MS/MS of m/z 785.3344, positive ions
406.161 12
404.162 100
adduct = [2M+Na]+
formula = C18H27N3O4S
instrument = Bruker timsTOF Pro 2
collision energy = 60 eV
ccs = 278.8
